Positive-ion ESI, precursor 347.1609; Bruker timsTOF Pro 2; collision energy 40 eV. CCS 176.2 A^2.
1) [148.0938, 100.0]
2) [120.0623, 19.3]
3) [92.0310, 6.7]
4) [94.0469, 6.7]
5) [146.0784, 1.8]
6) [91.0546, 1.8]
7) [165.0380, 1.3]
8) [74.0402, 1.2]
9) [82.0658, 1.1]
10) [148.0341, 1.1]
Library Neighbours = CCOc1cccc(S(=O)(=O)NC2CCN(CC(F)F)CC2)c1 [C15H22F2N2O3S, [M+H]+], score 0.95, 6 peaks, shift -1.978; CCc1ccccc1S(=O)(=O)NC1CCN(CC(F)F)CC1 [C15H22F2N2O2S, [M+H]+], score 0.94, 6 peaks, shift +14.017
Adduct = [M+H]+
Candidate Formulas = C16H24F2N2O2S (+2.8 ppm), C13H28FO7P (-5.9 ppm), C13H22F4N2O4 (+5.9 ppm), C18H25ClF2O2 (+7.2 ppm); 67 CHNOPSFCl formulas within 10 ppm
Formula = C16H24F2N2O2S
Precursor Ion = C16H25F2N2O2S+
Smiles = CC(C)c1ccccc1S(=O)(=O)NC1CCN(CC(F)F)CC1
